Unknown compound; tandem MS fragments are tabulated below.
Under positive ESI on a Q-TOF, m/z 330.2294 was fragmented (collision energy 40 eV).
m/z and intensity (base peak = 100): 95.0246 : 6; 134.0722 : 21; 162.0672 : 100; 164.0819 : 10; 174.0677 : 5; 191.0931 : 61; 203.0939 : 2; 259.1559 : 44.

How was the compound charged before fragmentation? [M+H]+. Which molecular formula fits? C18H27N5O. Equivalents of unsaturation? 8. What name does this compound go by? 2-cyclopropyl-5-[4-methyl-4-(pyrrolidin-1-yl)piperidine-1-carbonyl]pyrimidin-4-amine. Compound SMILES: CC1(N2CCCC2)CCN(C(=O)c2cnc(C3CC3)nc2N)CC1.
